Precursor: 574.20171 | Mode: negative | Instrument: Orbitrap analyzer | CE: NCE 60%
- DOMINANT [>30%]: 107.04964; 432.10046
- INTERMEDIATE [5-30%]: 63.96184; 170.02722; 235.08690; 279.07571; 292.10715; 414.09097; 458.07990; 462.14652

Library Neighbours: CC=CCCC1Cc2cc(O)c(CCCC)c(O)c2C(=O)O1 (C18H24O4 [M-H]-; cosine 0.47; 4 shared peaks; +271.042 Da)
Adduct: [M-H]-
Formula: C31H33N3O6S
Fragments: 235.08690 C15H11N2O-, 107.04964 C7H7O-, 63.96184 O2S-
Groups: amide, methoxy, sulfonamide, carbamate, benzene ring, indole
Smiles: COc1cc(C(=O)NS(=O)(=O)c2ccccc2C)ccc1Cc1cn(C)c2ccc(NC(=O)OC3CCCC3)cc12
Name: zafirlukast
